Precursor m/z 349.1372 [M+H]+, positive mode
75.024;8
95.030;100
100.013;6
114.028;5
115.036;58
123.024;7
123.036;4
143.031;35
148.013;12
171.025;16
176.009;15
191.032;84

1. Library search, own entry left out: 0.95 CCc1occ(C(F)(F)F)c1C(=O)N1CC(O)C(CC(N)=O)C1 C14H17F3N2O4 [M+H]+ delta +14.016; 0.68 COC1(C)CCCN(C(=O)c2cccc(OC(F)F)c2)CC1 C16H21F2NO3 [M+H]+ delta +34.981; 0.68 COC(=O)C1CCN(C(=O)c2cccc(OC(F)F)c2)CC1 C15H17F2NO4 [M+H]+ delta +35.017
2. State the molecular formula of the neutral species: C15H19F3N2O4
3. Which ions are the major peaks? 191.032 C8H6F3O2+, 176.009 C7H3F3O2+, 171.025 C8H5F2O2+, 143.031 C7H5F2O+, 115.036 C6H5F2+
4. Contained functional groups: amide, alcohol, pyrrolidine, furan, trifluoromethyl
5. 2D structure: CCc1occ(C(F)(F)F)c1C(=O)N1CC(O)C(CC(=O)NC)C1
6. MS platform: Bruker timsTOF Pro 2
7. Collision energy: 60 eV
8. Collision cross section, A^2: 171.8
